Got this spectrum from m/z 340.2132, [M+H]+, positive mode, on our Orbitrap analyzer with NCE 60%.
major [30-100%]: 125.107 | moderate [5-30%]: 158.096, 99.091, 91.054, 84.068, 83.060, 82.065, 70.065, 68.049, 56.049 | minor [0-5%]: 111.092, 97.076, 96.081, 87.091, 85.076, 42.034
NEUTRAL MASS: 339.2059
FORMULA: C19H25N5O
SMILES: O=C(C(c1ccccc1)n1cccn1)N1CCC(N2CCNCC2)C1
